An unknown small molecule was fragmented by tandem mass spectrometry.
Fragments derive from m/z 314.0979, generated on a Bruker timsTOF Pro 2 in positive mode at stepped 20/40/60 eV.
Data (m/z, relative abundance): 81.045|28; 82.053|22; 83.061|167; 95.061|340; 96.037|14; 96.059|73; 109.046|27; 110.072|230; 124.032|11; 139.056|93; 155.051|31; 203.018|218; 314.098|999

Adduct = [M+H]+
Formula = C13H16FN3O3S
Smiles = COc1ccc(S(=O)(=O)NCc2ccnn2C)c(C)c1F
